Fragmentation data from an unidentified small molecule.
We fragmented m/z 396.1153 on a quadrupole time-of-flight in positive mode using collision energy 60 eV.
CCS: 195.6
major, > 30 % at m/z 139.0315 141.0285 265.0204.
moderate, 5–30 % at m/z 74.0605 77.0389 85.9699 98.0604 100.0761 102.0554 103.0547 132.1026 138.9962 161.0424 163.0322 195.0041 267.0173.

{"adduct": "[M+H]+", "formula": "C18H22ClN3O3S", "groups": "methoxy; urea; benzene ring; morpholine; thiazole; aryl chloride", "name": "N-{5-[(3-chloro-4-methylphenyl)methyl]-1,3-thiazol-2-yl}-2-(methoxymethyl)morpholine-4-carboxamide", "smiles": "COCC1CN(C(=O)Nc2ncc(Cc3ccc(C)c(Cl)c3)s2)CCO1"}
